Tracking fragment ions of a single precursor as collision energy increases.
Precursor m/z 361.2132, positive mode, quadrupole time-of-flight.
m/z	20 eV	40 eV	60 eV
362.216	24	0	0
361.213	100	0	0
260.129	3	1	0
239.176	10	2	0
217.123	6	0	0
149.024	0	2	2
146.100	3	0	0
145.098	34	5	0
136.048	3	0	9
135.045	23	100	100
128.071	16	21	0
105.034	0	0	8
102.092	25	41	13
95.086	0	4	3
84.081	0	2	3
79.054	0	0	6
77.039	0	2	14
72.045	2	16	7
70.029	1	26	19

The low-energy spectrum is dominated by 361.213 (C20H29N2O4+), the high-energy spectrum by 135.045 (C8H7O2+).
{"adduct": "[M+H]+", "formula": "C20H28N2O4", "name": "N-{[1-(1,3-dioxaindan-5-yl)cyclohexyl]methyl}-3-methylmorpholine-4-carboxamide", "smiles": "CC1COCCN1C(=O)NCC1(c2ccc3c(c2)OCO3)CCCCC1"}
